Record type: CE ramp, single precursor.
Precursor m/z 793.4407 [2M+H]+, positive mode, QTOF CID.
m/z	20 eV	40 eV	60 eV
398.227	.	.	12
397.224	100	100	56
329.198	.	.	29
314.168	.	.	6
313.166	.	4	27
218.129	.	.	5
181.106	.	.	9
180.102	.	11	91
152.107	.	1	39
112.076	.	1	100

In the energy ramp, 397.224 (C22H29N4O3+) starts as the base peak and 112.076 (C6H10NO+) ends as it.
{"formula": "C22H28N4O3", "smiles": "CC(C)(C)c1nc(-c2ccc(NC(=O)C3CCN(C(=O)C4CC4)CC3)cc2)no1", "name": "N-[4-(5-tert-butyl-1,2,4-oxadiazol-3-yl)phenyl]-1-cyclopropanecarbonylpiperidine-4-carboxamide"}
